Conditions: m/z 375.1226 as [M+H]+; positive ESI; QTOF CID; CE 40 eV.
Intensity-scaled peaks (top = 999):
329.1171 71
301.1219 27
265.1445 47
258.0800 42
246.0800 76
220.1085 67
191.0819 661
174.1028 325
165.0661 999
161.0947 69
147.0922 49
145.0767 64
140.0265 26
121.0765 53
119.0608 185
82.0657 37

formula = C18H19ClN4O3
smiles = O=C(CN1CCN(c2cccc(C(=O)O)n2)CC1)Nc1ccc(Cl)cc1
name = 6-(4-{[(4-chlorophenyl)carbamoyl]methyl}piperazin-1-yl)pyridine-2-carboxylic acid
